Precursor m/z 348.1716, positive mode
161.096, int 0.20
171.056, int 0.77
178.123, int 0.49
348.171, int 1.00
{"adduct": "[M+H]+", "formula": "C21H21N3O2", "fragments": "178.123 C11H16NO+; 171.056 C10H7N2O+; 161.096 C11H13O+", "smiles": "COc1ccc(C2CCCN2C(=O)Nc2cccc3cnccc23)cc1", "name": "N-(isoquinolin-5-yl)-2-(4-methoxyphenyl)pyrrolidine-1-carboxamide", "instrument": "Bruker timsTOF Pro 2", "collision_energy": "20 eV", "ccs": "186.2"}
